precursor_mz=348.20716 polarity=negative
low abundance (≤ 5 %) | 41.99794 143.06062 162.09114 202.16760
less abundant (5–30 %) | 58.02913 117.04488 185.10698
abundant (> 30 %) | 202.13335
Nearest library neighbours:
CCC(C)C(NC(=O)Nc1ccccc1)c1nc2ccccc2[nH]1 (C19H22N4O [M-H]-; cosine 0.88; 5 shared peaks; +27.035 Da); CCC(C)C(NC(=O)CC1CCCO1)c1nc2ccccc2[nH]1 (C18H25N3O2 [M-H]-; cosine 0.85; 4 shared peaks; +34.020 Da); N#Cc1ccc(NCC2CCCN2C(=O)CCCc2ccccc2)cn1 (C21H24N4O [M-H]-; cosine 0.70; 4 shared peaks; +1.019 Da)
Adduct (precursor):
[M-H]-
Possible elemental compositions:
C15H24FN9 (+1.6 ppm), C22H27N3O (-2.8 ppm), C9H26F3N9O2 (-4.9 ppm); 10 CHNOPSFCl formulas within 5 ppm
State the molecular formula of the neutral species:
C22H27N3O
Resolved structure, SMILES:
CC(C)CC(NC(=O)CCCc1ccccc1)c1nc2ccccc2[nH]1
Which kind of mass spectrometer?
Orbitrap ID-X
Which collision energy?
45% (normalized)
